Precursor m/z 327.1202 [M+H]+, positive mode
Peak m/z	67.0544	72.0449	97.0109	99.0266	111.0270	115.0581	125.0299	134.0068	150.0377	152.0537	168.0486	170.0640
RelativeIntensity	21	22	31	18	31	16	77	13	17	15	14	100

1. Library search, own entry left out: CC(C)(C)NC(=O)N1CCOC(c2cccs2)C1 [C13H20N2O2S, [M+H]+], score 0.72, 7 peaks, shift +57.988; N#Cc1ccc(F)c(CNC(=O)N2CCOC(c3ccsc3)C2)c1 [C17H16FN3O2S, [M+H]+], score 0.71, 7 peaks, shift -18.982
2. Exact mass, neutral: 326.1123
3. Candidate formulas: C13H23ClO7 (-0.9 ppm), C7H15F5N6O3 (+1.1 ppm), C15H22N2O2S2 (+2.0 ppm); 60 CHNOPSFCl formulas within 10 ppm
4. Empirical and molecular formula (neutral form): C15H22N2O2S2
5. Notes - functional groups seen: urea; thioether; morpholine; thiophene
6. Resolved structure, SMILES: CSC1CCC(NC(=O)N2CCOC(c3cccs3)C2)C1
7. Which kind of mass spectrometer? Bruker timsTOF Pro 2
8. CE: 40 eV
9. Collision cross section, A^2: 174.1
